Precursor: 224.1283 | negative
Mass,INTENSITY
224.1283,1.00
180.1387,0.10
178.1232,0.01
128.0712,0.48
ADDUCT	[M-H]-
FORMULA	C12H19NO3
SMILES	O=C(O)C1CCCCN1C(=O)C1CCCC1
INSTRUMENT	Orbitrap ID-X
COLLISION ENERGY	NCE 20%
